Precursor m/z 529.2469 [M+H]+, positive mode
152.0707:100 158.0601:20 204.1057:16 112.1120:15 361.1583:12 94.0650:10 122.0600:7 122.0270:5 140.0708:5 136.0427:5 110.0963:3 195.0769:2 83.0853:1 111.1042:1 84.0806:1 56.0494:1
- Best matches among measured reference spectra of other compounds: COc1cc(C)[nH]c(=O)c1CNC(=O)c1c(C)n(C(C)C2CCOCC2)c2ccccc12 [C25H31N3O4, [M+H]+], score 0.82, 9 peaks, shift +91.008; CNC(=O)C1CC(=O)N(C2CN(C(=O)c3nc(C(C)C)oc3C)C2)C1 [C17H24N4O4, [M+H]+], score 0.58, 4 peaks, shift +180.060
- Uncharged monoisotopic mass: 528.2406
- Determine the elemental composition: C27H36N4O5S
- Which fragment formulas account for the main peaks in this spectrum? 361.1583 C19H25N2O3S+, 204.1057 C9H18NO2S+, 158.0601 C10H8NO+, 152.0707 C8H10NO2+, 112.1120 C7H14N+
- Interpret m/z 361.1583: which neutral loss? C8H12N2O2
- Substructures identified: amide, methoxy, sulfonamide, benzene ring, pyridine, indole, piperidine
- Deduced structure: c1ccc2c(C(=O)NCc3c(OC)cc(C)[nH]c3=O)c(C)n(C(C)C3CCN(S(=O)(=O)CC)CC3)c2c1
- Instrument: Orbitrap ID-X
- Which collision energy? merged NCE 15/20/30/60
